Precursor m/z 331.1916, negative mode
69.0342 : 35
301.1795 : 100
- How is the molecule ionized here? [M-H]-
- Identify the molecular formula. C20H28O4
- Formula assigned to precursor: C20H27O4-
- What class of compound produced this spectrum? Lipids and lipid-like molecules > Prenol lipids > Diterpenoids
- What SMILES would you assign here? CC1CCC2(CO)C(C(=O)O)=CCCC2C1(C)CCc1ccoc1
- Proper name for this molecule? Hautriwaic acid
- MS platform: Orbitrap ID-X
- CE: 60% (normalized)
